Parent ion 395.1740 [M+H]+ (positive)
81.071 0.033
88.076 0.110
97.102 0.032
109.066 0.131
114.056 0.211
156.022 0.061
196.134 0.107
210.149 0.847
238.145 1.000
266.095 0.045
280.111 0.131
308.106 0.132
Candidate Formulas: C19H19FN8O (+0.4 ppm), C20H27ClN2O4 (+2.0 ppm), C10H27FN6O7S (+5.4 ppm); 110 CHNOPSFCl formulas within 10 ppm
Formula: C20H27ClN2O4
Smiles: COc1ccc(NC(=O)CC2(CC(=O)N3CCOCC3)CCCC2)cc1Cl
Instrument: Bruker timsTOF Pro 2
Collision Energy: 40 eV
Ccs: 200.2
